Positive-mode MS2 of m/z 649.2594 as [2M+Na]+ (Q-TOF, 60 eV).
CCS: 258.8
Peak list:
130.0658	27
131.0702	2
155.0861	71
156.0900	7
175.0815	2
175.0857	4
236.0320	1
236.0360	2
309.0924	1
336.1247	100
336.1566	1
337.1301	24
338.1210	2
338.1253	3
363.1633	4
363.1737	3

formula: C15H23NO4S
smiles: CCOc1cc(C)c(C)cc1S(=O)(=O)NCC1CCCO1
